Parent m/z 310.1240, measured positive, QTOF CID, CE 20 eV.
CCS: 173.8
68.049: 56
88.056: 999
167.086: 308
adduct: [M+H-NH3]+
formula: C19H19FN2O2
precursor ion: C19H17FNO2+
smiles: NC(=O)C1CC(F)CN1C(=O)Cc1ccc(-c2ccccc2)cc1
name: (2S,4R)-1-(2-{[1,1'-biphenyl]-4-yl}acetyl)-4-fluoropyrrolidine-2-carboxamide
